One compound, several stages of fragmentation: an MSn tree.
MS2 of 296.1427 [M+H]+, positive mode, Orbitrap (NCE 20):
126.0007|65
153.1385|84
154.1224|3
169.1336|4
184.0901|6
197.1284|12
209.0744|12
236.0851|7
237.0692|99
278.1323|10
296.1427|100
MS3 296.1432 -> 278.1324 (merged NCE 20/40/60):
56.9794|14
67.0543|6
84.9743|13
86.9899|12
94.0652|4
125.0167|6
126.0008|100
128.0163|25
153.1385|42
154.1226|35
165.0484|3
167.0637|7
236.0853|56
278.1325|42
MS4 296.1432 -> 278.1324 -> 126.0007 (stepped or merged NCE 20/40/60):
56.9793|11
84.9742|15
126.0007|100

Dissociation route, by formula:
C14H22N3O2S+ -(H2O)-> C14H20N3OS+ -(C9H16N2)-> C5H4NOS+
- State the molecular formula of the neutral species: C14H21N3O2S
- What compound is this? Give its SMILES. N1(C(=O)c2csnc2C)CCCC(C(=O)NCCC)C1
